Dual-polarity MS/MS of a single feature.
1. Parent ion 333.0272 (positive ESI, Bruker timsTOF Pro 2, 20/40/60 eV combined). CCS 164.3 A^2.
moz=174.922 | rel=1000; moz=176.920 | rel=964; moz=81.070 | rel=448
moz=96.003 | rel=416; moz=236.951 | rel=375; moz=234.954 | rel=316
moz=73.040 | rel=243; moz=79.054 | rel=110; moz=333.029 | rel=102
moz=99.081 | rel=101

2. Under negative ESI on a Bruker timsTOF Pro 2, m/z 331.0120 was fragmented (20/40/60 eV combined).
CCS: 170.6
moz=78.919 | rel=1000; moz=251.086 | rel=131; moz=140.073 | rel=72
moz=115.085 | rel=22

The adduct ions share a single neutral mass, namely 332.0199 from 333.0272 as [M+H]+; 332.0193 from 331.0120 as [M-H]-.
Q: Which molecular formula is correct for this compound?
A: C12H17BrN2O2S
Q: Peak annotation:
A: from the [M+H]+ precursor, 234.954 C6H8BrN2OS+, 174.922 C5H4BrS+, 96.003 C5H4S+, 81.070 C6H9+, 73.040 C2H5N2O+
Q: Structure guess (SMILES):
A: N(C(=O)NCc1ccc(Br)s1)C(C)(CO)C1CC1
Q: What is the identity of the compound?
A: 1-[(5-bromothiophen-2-yl)methyl]-3-(2-cyclopropyl-1-hydroxypropan-2-yl)urea
